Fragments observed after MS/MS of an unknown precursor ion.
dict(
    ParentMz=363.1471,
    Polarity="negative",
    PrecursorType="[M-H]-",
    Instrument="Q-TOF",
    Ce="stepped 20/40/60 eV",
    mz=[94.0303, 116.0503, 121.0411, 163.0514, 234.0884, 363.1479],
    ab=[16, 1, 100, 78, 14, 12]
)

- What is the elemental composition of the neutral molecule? C20H20N4O3
- Which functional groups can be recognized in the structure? lactam; urea; benzene ring; indole
- Which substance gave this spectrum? 3-ethyl-3-[(1H-indol-5-yl)methyl]-1-(3-oxo-3,4-dihydro-2H-1,4-benzoxazin-6-yl)urea
- Structure, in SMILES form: c12ccc(CN(CC)C(=O)Nc3ccc4c(c3)NC(=O)CO4)cc1cc[nH]2
